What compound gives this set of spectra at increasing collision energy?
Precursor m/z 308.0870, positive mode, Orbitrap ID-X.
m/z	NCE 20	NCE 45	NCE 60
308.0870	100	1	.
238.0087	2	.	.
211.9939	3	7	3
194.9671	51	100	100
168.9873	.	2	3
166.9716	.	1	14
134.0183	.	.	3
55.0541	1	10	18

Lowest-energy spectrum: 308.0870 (C16H19ClNOS+) on top. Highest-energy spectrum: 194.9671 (C9H4ClOS+) on top.
Q: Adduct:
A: [M+H]+
Q: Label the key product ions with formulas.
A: 194.9671 C9H4ClOS+; 166.9716 C8H4ClS+; 55.0541 C4H7+
Q: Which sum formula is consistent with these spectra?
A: C16H18ClNOS
Q: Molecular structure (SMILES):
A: CC1CCCC(C)N1C(=O)c1sc2ccccc2c1Cl
